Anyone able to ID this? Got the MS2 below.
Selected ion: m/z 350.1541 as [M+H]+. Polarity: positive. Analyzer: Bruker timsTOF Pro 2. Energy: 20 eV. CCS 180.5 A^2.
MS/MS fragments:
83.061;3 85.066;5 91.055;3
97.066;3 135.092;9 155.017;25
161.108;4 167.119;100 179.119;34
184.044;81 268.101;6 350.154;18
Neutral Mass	349.1460
Precursor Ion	C17H24N3O3S+
Fragments	268.101 C13H18NO3S+; 184.044 C8H10NO2S+; 179.119 C10H15N2O+; 167.119 C9H15N2O+; 161.108 C10H13N2+; 155.017 C7H7O2S+; 135.092 C8H11N2+; 85.066 C5H9O+
Formula	C17H23N3O3S
Rdbe	8
Groups	sulfonamide; benzene ring; pyrazole
Smiles	Cc1ccccc1S(=O)(=O)NCC1CCCOC1c1cnn(C)c1
